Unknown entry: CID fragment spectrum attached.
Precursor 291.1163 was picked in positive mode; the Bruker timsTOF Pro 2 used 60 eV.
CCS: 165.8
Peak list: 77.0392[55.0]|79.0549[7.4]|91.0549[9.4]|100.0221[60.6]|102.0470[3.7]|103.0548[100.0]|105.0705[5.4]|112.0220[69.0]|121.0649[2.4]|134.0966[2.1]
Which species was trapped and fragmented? [M+H]+. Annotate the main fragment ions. 112.0220 C5H6NS+; 105.0705 C8H9+; 103.0548 C8H7+; 102.0470 C8H6+; 100.0221 C4H6NS+; 91.0549 C7H7+; 79.0549 C6H7+; 77.0392 C6H5+. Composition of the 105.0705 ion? C8H9+. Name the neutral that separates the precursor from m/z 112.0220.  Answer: C10H13NO2. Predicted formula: C15H18N2O2S. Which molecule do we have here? 3-hydroxy-N-methyl-2-phenyl-N-[2-(1,3-thiazol-2-yl)ethyl]propanamide. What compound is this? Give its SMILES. CN(CCc1nccs1)C(=O)C(CO)c1ccccc1.
